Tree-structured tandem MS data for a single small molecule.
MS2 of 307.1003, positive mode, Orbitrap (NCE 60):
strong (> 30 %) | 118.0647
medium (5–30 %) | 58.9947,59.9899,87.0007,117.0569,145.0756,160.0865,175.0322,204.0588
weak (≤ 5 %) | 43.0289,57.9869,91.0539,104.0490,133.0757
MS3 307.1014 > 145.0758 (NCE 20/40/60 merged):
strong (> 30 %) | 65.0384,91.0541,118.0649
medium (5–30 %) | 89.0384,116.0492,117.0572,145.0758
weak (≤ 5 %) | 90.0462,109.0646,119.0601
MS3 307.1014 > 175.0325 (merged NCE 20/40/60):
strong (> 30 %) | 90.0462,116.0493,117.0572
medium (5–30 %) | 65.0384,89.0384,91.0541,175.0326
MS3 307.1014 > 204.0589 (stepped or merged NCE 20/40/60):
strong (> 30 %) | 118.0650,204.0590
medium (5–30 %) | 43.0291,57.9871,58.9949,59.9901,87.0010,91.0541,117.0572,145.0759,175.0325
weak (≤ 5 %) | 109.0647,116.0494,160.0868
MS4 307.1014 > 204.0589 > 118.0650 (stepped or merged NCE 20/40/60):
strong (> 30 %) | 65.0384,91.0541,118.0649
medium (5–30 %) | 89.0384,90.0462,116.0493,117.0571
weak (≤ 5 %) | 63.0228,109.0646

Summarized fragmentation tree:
C17H15N4S+ -(C8H8N2)-> C9H7N2S+
C17H15N4S+ -(C7H5N)-> C10H10N3S+ -(C2H2N2S)-> C8H8N+
Question: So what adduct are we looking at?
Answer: [M+H]+
Question: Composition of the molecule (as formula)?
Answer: C17H14N4S
Question: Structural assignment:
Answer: Cc1cccc(-c2nc3n(n2)N=C(c2ccccc2)CS3)c1
